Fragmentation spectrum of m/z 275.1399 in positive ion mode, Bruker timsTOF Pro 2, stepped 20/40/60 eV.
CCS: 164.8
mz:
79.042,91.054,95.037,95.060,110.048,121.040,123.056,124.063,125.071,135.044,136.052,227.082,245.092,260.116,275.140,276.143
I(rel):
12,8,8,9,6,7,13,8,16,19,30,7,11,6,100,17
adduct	[M+H]+
candidate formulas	C15H18N2O3 (+3.2 ppm), C9H19N6O2P (+7.0 ppm), C8H15FN8O2 (+8.8 ppm); 19 CHNOPSFCl formulas within 10 ppm
formula	C15H18N2O3
diagnostic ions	91.054 = benzyl/tropylium
smiles	COc1ccncc1NCc1cccc(OC)c1OC
